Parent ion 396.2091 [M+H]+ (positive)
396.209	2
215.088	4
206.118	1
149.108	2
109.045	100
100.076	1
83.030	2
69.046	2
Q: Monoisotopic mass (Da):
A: 395.2009
Q: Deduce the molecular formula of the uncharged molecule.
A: C23H26FN3O2
Q: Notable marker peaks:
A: 109.045 = fluorobenzyl
Q: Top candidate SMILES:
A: OC1CC(Cn2ccnc2)CC1NCc1ccc(OCc2ccccc2F)cc1
Q: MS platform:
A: Bruker timsTOF Pro 2
Q: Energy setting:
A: 40 eV
Q: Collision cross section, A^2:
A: 190.5
